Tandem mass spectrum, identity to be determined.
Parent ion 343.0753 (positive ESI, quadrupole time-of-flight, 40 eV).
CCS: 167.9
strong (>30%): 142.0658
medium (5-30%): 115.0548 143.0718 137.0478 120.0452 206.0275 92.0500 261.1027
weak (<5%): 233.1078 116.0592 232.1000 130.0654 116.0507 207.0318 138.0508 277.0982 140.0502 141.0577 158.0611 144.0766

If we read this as [M+H]+, the neutral should be 343.0753 - 1.0073 = 342.0680 Da.
Of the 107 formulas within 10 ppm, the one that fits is C17H14N2O4S (+1.7 ppm, RDBE 12).
Can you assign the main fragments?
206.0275 C10H8NO2S+, loss of C7H7NO2
142.0658 C10H8N+, loss of C7H7NO4S
137.0478 C7H7NO2+, loss of C10H8NO2S
120.0452 C7H6NO+, loss of C10H9NO3S
92.0500 C6H6N+, loss of C11H9NO4S
It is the C17H14N2O4S compound drawn as Cc1cnc2c(S(=O)(=O)Nc3cccc(C(=O)O)c3)cccc2c1.
